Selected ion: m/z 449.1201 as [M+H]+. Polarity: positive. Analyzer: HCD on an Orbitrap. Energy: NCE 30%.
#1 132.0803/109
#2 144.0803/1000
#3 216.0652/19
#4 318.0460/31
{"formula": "C21H24N2O5S2", "precursor_ion": "C21H25N2O5S2+", "fragments": "318.0460 C12H16NO5S2+, 144.0803 C10H10N+, 132.0803 C9H10N+", "smiles": "COc1ccc(S(=O)(=O)C2CS(=O)(=O)CC2NCCc2c[nH]c3ccccc23)cc1"}
